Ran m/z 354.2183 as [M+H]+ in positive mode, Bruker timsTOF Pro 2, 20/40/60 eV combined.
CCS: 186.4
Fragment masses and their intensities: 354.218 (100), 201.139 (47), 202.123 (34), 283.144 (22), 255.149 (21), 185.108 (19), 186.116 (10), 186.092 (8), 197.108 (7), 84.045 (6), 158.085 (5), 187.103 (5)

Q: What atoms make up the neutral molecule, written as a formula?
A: C21H27N3O2
Q: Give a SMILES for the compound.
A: Cc1nc2ccccc2c(NC(=O)C2CC(=O)N(C(C)C)C2)c1C(C)C
